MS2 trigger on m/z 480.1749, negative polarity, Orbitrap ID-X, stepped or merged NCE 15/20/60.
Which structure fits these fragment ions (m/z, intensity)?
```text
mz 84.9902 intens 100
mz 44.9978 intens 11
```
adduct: [M+HCOO]-
neutral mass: 435.1770
precursor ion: C23H25F3N3O5-
fragments: 84.9902 CF3O-
formula: C22H24F3N3O3
rdbe: 11
groups: benzene ring, pyridine, imidazole, trifluoromethyl
smiles: Cc1cc(-c2ccc3nc(C4CCOCC4)n(CCOC(F)(F)F)c3c2)cn(C)c1=O
